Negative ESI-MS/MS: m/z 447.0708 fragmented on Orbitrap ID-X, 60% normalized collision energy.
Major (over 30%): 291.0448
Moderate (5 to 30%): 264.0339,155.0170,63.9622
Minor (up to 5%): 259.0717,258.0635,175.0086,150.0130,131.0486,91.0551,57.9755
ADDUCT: [M-H]-
FORMULA: C21H16N6O2S2
SMILES: c1(NS(=O)(=O)c2ccc(C)cc2)nc2ccccc2nc1Nc1ccc2nsnc2c1
